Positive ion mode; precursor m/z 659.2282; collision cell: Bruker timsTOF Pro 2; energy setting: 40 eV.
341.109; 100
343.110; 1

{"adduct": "[2M+Na]+", "formula": "C14H17F3N2O3"}
